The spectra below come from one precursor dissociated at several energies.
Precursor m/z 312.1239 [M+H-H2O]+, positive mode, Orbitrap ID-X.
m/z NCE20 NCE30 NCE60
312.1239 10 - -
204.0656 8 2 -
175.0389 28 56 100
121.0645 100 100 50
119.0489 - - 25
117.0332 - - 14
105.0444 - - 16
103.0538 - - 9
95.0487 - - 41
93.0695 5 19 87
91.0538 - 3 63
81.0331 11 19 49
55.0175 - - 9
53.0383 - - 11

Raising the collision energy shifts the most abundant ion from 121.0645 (C8H9O+) to 175.0389 (C10H7O3+).
Fragments: 175.0389 C10H7O3+, 121.0645 C8H9O+, 119.0489 C8H7O+, 117.0332 C8H5O+, 95.0487 C6H7O+, 93.0695 C7H9+, 91.0538 C7H7+, 81.0331 C5H5O+
Formula: C18H19NO5
Smiles: c1(C(=O)NCC(C)(O)Cc2ccco2)cc2cccc(OC)c2o1
